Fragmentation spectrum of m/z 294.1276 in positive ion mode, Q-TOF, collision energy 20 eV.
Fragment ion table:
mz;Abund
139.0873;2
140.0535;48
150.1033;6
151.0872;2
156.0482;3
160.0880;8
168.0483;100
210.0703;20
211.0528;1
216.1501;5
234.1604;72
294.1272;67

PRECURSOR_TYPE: [M+H]+. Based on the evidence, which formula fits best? C14H19N3O2S. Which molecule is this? 3-[(5-tert-butyl-1,2,4-oxadiazol-3-yl)methyl]-2,3,4,5,6,7-hexahydro-1,3-benzothiazol-2-one. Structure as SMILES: CC(C)(C)c1nc(Cn2c3c(sc2=O)CCCC3)no1.
